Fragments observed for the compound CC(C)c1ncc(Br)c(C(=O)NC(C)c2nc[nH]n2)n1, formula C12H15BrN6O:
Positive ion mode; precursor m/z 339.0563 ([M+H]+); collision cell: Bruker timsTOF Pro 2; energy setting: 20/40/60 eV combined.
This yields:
96.0561 ... 1.00 <C4H6N3+>; 129.9289 ... 0.10; 156.9403 ... 0.39 <C4H2BrN2+>; 198.9880 ... 0.43 <C7H8BrN2+>; 201.0036 ... 0.04 <C7H10BrN2+>; 226.9790 ... 0.02; 244.0087 ... 0.82 <C8H11BrN3O+>; 339.0568 ... 0.72 <C12H16BrN6O+>
CCS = 173.5
